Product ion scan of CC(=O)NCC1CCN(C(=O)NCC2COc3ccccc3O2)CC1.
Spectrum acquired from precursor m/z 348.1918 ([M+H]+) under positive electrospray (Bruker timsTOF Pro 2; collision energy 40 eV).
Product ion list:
• 82.066 — 23
• 98.097 — 78
• 112.077 — 11
• 124.076 — 21
• 140.106 — 11
• 141.103 — 100
• 157.134 — 30
• 183.113 — 76
Ion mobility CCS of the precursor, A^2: 176.2
